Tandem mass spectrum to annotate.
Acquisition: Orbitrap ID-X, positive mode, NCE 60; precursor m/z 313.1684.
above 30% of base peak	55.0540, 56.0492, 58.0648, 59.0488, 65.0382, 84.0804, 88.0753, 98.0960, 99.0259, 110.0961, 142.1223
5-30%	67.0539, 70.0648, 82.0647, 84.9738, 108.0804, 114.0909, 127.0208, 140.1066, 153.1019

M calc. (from [M+H]+): 313.1684 - 1.0073 = 312.1611 Da
15 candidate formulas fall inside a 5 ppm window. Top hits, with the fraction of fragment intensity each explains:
C16H25ClN2O2 +2.1 ppm, 91%
C15H25N2O3P +2.7 ppm, 91%
C14H24N4O2S -2.8 ppm, 100%
C14H21FN4O3 +4.3 ppm, 91%
Going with C14H24N4O2S here - most fragments fit it, -2.8 ppm off, RDBE 5.
Which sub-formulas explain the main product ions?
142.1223 C8H16NO+, loss of C6H9N3OS
110.0961 C7H12N+, loss of C7H13N3O2S
98.0960 C6H12N+, loss of C8H13N3O2S
88.0753 C4H10NO+, loss of C10H15N3OS
84.0804 C5H10N+, loss of C9H15N3O2S; tetrahydropyridinium (piperidine type)
65.0382 C5H5+, loss of C9H20N4O2S
59.0488 C3H7O+, loss of C11H18N4OS
56.0492 C3H6N+, loss of C11H19N3O2S
55.0540 C4H7+, loss of C10H18N4O2S
Substructure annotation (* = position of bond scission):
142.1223 *C1CCN(CCOC)CC1
110.0961 *CCN1CCC(*)CC1
98.0960 *CN1CCC(*)CC1
84.0804 *C1CCN(*)CC1
Formula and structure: C14H24N4O2S; CCCc1nnsc1C(=O)NC1CCN(CCOC)CC1
